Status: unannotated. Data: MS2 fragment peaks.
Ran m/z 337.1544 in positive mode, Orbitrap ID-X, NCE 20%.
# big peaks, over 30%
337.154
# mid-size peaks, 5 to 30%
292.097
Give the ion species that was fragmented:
[M+H]+
Precursor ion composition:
C20H21N2O3+
Assign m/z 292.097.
C18H14NO3+
Neutral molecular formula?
C20H20N2O3
Rings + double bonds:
12
Predicted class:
Organooxygen compounds / Carbonyl compounds
Substructures:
ketone; methoxy; benzene ring; furan
Give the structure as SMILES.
COc1ccc2occ(C(=O)c3ccc(N=C(C)N(C)C)cc3)c2c1
